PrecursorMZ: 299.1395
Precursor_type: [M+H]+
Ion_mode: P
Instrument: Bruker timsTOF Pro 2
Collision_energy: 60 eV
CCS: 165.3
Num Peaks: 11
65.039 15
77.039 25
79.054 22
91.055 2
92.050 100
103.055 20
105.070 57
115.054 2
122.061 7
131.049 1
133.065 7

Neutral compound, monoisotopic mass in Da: 298.1317. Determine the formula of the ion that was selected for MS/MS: C17H19N2O3+. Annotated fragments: 105.070 C8H9+, 103.055 C8H7+, 92.050 C6H6N+, 79.054 C6H7+, 77.039 C6H5+. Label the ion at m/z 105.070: C8H9+. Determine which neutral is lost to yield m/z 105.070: C9H10N2O3. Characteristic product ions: 77.039 = phenyl. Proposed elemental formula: C17H18N2O3. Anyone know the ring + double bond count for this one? 10. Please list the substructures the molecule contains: amide; methoxy; benzene ring; pyridine. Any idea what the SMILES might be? COc1cccnc1CNC(=O)C1COc2ccccc2C1.
